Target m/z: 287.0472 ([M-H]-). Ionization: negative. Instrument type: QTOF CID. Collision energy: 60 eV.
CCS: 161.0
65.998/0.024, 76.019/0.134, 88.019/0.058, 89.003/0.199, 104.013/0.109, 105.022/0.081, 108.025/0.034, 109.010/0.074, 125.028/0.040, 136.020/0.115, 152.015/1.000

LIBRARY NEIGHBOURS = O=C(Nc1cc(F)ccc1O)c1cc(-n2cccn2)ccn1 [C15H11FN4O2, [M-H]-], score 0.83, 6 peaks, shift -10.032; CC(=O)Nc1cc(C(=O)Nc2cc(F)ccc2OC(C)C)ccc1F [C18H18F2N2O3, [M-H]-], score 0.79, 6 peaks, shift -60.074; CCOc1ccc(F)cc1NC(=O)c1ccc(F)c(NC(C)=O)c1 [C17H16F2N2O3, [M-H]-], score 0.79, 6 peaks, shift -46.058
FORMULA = C14H9FN2O4
PRECURSOR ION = C14H8FN2O4-
RDBE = 11
GROUPS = amide; phenol; benzene ring; furan; aryl fluoride
SMILES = O=C(Nc1cc(F)ccc1O)c1ncoc1-c1ccco1
NAME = N-(5-fluoro-2-hydroxyphenyl)-5-(furan-2-yl)-1,3-oxazole-4-carboxamide
